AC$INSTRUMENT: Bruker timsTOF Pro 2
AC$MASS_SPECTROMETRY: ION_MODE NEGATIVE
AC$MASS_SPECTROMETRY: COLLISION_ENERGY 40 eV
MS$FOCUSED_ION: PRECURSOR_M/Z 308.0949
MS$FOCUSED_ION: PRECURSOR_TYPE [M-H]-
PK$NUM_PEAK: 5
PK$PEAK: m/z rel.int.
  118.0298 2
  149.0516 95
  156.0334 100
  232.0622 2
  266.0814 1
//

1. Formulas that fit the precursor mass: C16H12FN5O (-1.3 ppm), C18H15NO4 (+6.7 ppm), C8H16F5N5S (-8.0 ppm); 42 CHNOPSFCl formulas within 10 ppm
2. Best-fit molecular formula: C16H12FN5O
3. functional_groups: nitrile, benzene ring, aryl fluoride
4. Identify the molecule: 2-{[1-(2-fluoro-5-methylphenyl)-1H-1,2,3,4-tetrazol-5-yl]methoxy}benzonitrile
5. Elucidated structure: Cc1ccc(F)c(-n2nnnc2COc2ccccc2C#N)c1
